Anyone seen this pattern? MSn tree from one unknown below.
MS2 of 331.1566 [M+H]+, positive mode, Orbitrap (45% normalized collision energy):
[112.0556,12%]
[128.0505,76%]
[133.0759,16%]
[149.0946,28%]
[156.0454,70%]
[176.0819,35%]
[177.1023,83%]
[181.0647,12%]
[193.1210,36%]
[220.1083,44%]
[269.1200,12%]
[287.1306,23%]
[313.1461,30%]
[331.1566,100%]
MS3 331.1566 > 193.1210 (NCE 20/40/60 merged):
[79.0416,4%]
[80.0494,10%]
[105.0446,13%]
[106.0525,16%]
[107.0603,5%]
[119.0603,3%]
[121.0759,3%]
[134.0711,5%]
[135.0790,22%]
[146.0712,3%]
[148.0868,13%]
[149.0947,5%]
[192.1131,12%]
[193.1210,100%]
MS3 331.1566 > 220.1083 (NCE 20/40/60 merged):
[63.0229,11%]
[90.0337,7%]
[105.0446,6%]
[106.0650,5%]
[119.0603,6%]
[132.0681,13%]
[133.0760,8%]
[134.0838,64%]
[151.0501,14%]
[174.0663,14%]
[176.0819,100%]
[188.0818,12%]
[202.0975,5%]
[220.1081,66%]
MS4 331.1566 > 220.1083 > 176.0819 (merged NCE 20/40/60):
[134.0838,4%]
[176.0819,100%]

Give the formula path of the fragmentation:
C17H20FN4O2+ -(C7H5FNO)-> C10H15N3O+
C17H20FN4O2+ -(C6H6FN)-> C11H14N3O2+ -(C2H4O)-> C9H10N3O+
Question: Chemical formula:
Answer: C17H19FN4O2
Question: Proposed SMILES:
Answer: C1COCCN1c1cc(CNC(=O)c2ncc(F)cc2C)ccn1
